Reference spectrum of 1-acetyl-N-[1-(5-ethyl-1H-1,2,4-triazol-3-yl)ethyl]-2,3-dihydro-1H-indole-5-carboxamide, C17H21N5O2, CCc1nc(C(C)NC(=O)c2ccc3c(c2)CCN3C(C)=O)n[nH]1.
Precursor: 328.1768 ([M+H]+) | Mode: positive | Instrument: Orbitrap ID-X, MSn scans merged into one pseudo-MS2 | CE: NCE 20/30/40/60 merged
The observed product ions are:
strong (>30%): 146.0598 188.0706
medium (5-30%): 91.0542 117.0572 118.0650
weak (<5%): 65.0385 89.0385 90.0463 124.0867 136.0756 328.1763
